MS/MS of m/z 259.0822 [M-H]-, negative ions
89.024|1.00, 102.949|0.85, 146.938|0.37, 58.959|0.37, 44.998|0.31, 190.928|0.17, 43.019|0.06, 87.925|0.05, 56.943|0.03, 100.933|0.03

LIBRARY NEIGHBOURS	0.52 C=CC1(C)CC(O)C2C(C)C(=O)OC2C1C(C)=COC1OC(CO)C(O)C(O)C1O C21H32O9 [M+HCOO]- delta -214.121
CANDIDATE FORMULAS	C11H16O7 (-0.5 ppm), C8H16F3N2O2P (-2.6 ppm), C6H17ClN4O5 (+2.8 ppm), C12H17FO3S (+4.7 ppm), C10H14F2N4S (-4.8 ppm); 14 CHNOPSFCl formulas within 5 ppm
FORMULA	C11H16O7
GROUPS	carboxylic acid; ester; alcohol; methoxy
SMILES	O=C(O)C(C)OC1CC(C(=O)OC)=CC(O)C1O
INSTRUMENT	Orbitrap ID-X, MSn scans merged into one pseudo-MS2
COLLISION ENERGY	NCE 15/20/40/60 merged
